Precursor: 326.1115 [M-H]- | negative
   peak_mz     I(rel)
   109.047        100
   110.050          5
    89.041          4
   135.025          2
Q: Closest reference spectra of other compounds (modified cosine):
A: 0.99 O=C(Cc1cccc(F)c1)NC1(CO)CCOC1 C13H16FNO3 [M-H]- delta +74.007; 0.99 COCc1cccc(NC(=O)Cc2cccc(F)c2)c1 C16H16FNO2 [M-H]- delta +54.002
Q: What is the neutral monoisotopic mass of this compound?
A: 327.1183
Q: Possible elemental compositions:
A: C18H15F2N3O (+1.4 ppm), C16H20F2NO2P (-3.7 ppm), C10H14FN9O3 (-4.9 ppm), C11H18N7O3P (-6.4 ppm), C7H17F4N5O5 (+6.7 ppm); 51 CHNOPSFCl formulas within 10 ppm
Q: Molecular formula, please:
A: C18H15F2N3O
Q: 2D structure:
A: c1(CC(=O)Nc2c(-c3ccc(F)cc3)ncn2C)cccc(F)c1
Q: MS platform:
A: Bruker timsTOF Pro 2
Q: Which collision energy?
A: 40 eV
Q: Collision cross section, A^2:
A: 175.3
